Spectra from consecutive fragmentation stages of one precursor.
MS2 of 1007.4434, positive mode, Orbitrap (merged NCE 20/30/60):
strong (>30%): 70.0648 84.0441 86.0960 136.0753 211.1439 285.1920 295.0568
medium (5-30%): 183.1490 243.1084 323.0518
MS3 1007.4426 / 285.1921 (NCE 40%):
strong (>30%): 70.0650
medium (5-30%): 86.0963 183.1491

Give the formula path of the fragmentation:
C43H67N12O12S2+, minus C30H42N8O9S2 gives C13H25N4O3+
1. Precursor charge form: [M+H]+
2. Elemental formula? C43H66N12O12S2
3. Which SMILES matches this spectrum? CCC(C)C1NC(=O)C(Cc2ccc(O)cc2)NC(=O)C(N)CSSCC(C(=O)N2CCCC2C(=O)NC(CC(C)C)C(=O)NCC(N)=O)NC(=O)C(CC(N)=O)NC(=O)C(CCC(N)=O)NC1=O
4. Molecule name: oxystin
5. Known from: Oxystelma esculentum
